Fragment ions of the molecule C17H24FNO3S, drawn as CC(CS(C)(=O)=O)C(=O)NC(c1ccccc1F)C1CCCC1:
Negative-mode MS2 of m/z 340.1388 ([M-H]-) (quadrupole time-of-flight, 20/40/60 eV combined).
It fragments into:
63.9630	26	O2S-
78.9866	100	CH3O2S-
146.0280	8	C5H8NO2S-
200.1084	9	C13H14NO-
340.1388	43	C17H23FNO3S-
